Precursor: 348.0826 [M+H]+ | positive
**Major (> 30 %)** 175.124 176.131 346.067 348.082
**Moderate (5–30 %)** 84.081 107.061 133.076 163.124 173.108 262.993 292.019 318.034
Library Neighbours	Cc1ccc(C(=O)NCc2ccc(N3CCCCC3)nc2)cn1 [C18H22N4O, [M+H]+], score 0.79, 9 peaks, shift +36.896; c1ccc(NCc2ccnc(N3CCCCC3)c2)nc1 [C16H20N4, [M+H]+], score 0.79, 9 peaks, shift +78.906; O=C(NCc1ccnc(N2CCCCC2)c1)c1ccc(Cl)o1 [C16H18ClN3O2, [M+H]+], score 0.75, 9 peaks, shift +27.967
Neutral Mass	347.0746
Formula	C15H18BrN5
Precursor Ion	C15H19BrN5+
Fragments	318.034 C13H13BrN5+, 292.019 C11H11BrN5+, 176.131 C11H16N2+, 175.124 C11H15N2+, 163.124 C10H15N2+, 133.076 C8H9N2+, 107.061 C6H7N2+, 84.081 C5H10N+
Smiles	Brc1cnc(NCc2ccnc(N3CCCCC3)c2)nc1
Instrument	Bruker timsTOF Pro 2
Collision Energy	40 eV
Ccs	177.4
